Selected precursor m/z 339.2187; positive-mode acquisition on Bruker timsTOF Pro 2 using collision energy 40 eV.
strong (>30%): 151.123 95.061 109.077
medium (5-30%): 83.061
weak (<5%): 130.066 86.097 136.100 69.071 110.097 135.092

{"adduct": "[M+H]+", "formula": "C20H26N4O", "smiles": "Cn1cc(C(NC(=O)CCc2c[nH]c3ccccc23)C(C)(C)C)cn1"}
